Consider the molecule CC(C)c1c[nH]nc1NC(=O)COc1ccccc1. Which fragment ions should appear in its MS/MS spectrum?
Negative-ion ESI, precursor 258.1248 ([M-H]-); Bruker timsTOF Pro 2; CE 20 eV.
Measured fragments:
MAJOR (over 30%) at m/z 200.119 [C12H14N3-] 258.125 [C14H16N3O2-] 164.083 [C8H10N3O-].
MODERATE (5 to 30%) at m/z 93.035 [C6H5O-].
MINOR (up to 5%) at m/z 150.067 [C7H8N3O-] 124.088 [C6H10N3-] 133.030 [C8H5O2-] 134.073 [C7H8N3-].
CCS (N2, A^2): 162.6
